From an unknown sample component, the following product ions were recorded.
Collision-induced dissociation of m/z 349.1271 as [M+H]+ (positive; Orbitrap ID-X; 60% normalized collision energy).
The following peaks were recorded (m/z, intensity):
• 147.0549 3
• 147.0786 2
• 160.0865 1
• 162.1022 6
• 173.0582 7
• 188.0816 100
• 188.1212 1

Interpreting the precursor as [M+H]+ gives M = 349.1271 - 1.0073, i.e. 348.1198 Da.
Note: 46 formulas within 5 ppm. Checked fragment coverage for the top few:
C17H15F3N4O +0.1 ppm, 99%
C15H12N10O +0.8 ppm, 99%
C12H13FN10O2 -2.5 ppm, 99%
C14H16F4N4O2 -3.2 ppm, 100%
C13H22FN4O2PS +3.8 ppm, 100%
Tied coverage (C17H15F3N4O / C14H16F4N4O2). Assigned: C17H15F3N4O | +0.1 ppm | RDBE 11
Subformula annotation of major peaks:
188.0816 C10H10N3O+, loss of C7H6F3N
162.1022 C9H12N3+, loss of C8H4F3NO
Fragments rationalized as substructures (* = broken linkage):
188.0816 *C(=O)Nc1ccc2c(c1)nc(C)n2C
162.1022 *Nc1ccc2c(c1)nc(C)n2C
Output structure Cc1nc2cc(NC(=O)Nc3cccc(C(F)(F)F)c3)ccc2n1C, formula C17H15F3N4O.
